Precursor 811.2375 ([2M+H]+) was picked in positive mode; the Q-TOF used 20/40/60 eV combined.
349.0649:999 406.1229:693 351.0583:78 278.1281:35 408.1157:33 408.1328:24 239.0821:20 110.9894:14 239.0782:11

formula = C22H19N3O3S
smiles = O=C(Nc1cccc(C(=O)NC2CC2)c1)c1ccc(NC(=O)c2cccs2)cc1
